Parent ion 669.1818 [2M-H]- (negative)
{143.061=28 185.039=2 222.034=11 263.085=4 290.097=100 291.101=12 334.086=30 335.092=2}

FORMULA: C15H17N3O4S
GROUPS: carboxylic acid, sulfonamide, benzene ring, pyrrolidine, pyrazole
SMILES: CC1(C(=O)O)CCN(S(=O)(=O)c2cnn(-c3ccccc3)c2)C1
INSTRUMENT: Bruker timsTOF Pro 2
COLLISION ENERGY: 60 eV
CCS: 233.0
